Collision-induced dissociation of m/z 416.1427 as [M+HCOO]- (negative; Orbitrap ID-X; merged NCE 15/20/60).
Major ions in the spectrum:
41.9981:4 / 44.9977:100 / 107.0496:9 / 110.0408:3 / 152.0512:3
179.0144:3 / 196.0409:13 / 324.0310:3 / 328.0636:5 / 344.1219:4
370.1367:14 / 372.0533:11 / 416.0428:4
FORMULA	C20H19F2N3O2
SMILES	O=C(NC1CCN(c2ccccc2F)C1=O)N1CCc2cc(F)ccc2C1
